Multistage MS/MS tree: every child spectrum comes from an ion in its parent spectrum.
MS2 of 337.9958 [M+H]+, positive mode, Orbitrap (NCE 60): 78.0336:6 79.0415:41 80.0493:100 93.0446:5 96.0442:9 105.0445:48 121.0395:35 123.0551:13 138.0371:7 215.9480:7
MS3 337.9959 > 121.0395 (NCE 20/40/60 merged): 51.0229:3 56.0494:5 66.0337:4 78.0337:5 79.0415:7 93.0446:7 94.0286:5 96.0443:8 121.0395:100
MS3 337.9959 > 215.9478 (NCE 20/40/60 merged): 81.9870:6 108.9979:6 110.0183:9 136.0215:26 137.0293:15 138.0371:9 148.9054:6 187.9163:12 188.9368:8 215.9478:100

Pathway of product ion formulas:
C13H13BrN3OS+ -(C7H8BrNS)-> C6H5N2O+
C13H13BrN3OS+ -(C6H6N2O)-> C7H7BrNS+
Empirical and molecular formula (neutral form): C13H12BrN3OS
Enter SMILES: CCC(=NNC(=O)c1cccnc1)c1ccc(Br)s1
